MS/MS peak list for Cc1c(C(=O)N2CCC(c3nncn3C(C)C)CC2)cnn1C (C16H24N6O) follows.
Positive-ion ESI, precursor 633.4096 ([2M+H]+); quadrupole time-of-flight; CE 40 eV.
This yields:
strong (>30%): 317.209
medium (5-30%): 123.056 221.140
weak (<5%): 193.146
CCS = 250.8
